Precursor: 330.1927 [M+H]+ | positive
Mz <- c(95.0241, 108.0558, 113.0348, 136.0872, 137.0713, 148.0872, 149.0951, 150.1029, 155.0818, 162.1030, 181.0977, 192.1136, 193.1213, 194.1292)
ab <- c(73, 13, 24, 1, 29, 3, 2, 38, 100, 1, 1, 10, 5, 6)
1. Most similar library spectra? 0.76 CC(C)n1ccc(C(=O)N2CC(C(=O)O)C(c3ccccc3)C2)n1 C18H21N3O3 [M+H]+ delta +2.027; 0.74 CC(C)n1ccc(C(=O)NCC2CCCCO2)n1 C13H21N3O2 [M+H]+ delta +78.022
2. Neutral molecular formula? C17H23N5O2
3. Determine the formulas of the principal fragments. 150.1029 C8H12N3+; 137.0713 C7H9N2O+; 95.0241 C4H3N2O+
4. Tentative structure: CC(C)n1ccc(C(=O)N(C)c2ccc(N3CCOCC3)nc2)n1
5. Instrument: Orbitrap ID-X
6. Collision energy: 45% (normalized)
